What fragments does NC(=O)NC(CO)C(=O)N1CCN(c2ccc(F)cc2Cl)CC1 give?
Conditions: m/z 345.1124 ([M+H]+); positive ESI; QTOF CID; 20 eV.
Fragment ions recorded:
103.0507, 3 = C3H7N2O2+
131.0457, 4 = C4H7N2O3+
215.0753, 100 = C10H13ClFN2+
284.0969, 3 = C13H16ClFN3O+
302.1075, 76 = C13H18ClFN3O2+
328.0867, 23 = C14H16ClFN3O3+
